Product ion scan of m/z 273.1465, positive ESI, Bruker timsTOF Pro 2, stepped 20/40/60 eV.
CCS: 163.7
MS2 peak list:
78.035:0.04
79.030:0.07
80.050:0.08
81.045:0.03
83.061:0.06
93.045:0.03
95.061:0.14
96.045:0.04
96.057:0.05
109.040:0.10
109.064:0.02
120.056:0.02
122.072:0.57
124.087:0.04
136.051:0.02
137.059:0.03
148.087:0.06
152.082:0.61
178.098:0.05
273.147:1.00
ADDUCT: [M+H]+
FORMULA: C13H16N6O
SMILES: COc1ccnc(N2CCN(c3ncccn3)CC2)n1
